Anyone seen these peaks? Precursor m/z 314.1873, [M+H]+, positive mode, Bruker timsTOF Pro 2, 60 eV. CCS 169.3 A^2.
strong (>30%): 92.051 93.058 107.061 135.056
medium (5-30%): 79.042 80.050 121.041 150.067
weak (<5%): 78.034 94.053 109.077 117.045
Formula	C18H23N3O2
Smiles	CC(C)c1ccccc1OCCNC(=O)NCc1cccnc1
